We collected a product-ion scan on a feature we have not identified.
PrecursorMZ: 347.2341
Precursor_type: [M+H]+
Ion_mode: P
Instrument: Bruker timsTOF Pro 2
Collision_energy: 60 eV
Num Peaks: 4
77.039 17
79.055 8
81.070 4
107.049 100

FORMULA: C20H30N2O3
SMILES: CN(CC1CC1)C(=O)CN(Cc1cccc(O)c1)C1CCC(O)CC1
NAME: N-(cyclopropylmethyl)-2-[(4-hydroxycyclohexyl)[(3-hydroxyphenyl)methyl]amino]-N-methylacetamide
